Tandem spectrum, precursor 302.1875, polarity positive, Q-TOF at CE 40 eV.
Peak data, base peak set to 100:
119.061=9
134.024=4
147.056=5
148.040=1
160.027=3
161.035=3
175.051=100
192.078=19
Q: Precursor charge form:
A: [M+H]+
Q: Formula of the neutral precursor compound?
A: C17H23N3O2
Q: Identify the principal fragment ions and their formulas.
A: 192.078 C9H10N3O2+, 175.051 C9H7N2O2+, 119.061 C7H7N2+
Q: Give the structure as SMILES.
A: Cn1cc(-c2ccoc2C(=O)NC2CCCCC2(C)C)cn1
Q: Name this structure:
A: N-(2,2-dimethylcyclohexyl)-3-(1-methyl-1H-pyrazol-4-yl)furan-2-carboxamide
